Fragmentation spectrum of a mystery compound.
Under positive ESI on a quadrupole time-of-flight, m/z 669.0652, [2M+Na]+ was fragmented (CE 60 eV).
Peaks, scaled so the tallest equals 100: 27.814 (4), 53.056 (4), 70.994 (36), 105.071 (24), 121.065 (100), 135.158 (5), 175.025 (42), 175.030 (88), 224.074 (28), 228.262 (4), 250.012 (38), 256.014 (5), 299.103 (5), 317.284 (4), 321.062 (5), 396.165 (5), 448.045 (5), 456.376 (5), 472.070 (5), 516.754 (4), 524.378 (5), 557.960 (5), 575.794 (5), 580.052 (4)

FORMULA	C15H14ClNO3S
SMILES	COC(=O)CC(NC(=O)c1sccc1Cl)c1ccccc1
